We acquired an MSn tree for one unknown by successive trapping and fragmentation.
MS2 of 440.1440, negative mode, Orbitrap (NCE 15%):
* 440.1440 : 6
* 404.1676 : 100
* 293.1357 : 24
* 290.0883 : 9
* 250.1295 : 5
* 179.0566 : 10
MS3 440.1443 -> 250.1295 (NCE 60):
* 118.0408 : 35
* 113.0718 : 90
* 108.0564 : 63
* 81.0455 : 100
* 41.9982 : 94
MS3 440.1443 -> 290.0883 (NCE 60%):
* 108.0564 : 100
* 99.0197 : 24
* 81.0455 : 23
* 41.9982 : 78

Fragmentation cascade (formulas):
C17H23ClN7O5- -(C6H7ClN2O3)-> C11H16N5O2-
C17H23ClN7O5- -(C5H11ClN2O)-> C12H12N5O4-
How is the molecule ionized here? [M+Cl]-
From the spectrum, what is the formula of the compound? C17H23N7O5
Structure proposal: CN1C(=O)CC(C(=O)NC(Cc2cnc[nH]2)C(=O)N2CCCC2C(N)=O)NC1=O
Which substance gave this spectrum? Taltirelin
